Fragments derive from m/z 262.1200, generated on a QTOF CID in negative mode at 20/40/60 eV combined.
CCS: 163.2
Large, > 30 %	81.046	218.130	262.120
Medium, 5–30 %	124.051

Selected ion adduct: [M-H]-
Formulas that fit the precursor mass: C13H17N3O3 (+1.1 ppm), C7H18N7O2P (+5.0 ppm), C11H22NO4P (-5.2 ppm), C12H22ClNO3 (-5.9 ppm); 11 CHNOPSFCl formulas within 10 ppm
Provide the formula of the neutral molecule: C13H17N3O3
Write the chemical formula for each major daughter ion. 218.130 C12H16N3O-, 124.051 C5H6N3O-, 81.046 C4H5N2-
Compute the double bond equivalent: 7
Suggested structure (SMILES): C1(C2CC2)CN(C(=O)c2cncn2C)CC1C(=O)O
